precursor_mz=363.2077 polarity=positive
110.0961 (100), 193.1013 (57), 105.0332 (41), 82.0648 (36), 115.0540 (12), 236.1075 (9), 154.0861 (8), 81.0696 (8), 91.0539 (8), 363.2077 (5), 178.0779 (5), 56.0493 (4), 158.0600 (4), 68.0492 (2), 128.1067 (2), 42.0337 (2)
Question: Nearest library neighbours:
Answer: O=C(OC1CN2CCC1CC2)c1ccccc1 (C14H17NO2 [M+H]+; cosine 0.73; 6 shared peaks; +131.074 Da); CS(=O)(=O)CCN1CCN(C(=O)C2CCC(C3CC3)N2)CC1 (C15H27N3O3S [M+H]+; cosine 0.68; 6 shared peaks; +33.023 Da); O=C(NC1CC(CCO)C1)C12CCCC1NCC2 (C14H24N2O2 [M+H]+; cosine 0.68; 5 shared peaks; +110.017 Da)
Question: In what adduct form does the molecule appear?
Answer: [M+H]+
Question: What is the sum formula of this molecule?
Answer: C23H26N2O2
Question: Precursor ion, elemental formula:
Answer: C23H27N2O2+
Question: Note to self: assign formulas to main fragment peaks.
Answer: 236.1075 C16H14NO+, 193.1013 C15H13+, 115.0540 C9H7+, 110.0961 C7H12N+, 82.0648 C5H8N+
Question: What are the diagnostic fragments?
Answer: 91.0539 = benzyl/tropylium
Question: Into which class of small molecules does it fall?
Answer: Organoheterocyclic compounds > Tetrahydroisoquinolines > 1-phenyltetrahydroisoquinolines
Question: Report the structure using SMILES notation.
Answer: O=C(OC1CN2CCC1CC2)N1CCc2ccccc2C1c1ccccc1
Question: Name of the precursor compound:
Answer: Solifenacin
Question: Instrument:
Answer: Orbitrap ID-X
Question: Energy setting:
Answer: NCE 45
